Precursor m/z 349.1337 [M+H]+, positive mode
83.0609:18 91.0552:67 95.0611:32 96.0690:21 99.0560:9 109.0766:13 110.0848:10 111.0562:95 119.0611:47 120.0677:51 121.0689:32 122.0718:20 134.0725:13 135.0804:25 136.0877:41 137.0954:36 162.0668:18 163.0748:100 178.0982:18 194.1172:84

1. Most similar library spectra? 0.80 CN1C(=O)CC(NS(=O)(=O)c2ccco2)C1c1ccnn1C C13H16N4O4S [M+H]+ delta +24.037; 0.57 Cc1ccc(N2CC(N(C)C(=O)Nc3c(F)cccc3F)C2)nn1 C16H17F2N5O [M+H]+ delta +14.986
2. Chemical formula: C16H20N4O3S
3. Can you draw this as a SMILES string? Cc1cccc(S(=O)(=O)NC2CC(=O)N(C)C2c2ccnn2C)c1
4. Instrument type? Bruker timsTOF Pro 2
5. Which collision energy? 40 eV
6. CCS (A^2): 183.7
